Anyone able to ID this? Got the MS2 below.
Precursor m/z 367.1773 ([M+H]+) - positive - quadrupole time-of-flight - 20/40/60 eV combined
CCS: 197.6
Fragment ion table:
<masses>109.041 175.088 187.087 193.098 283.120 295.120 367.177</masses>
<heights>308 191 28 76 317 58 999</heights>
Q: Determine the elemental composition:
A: C20H22N4O3
Q: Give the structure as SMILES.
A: Cc1ccc(NC(=O)c2cnn(C3CCOCC3)c2C)cc1-c1ncco1
